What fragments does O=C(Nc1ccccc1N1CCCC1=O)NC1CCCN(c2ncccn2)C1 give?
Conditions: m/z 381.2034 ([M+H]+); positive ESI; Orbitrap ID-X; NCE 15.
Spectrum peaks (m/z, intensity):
over 30%: [177.102, 205.108]
5 to 30%: [179.129, 381.202]
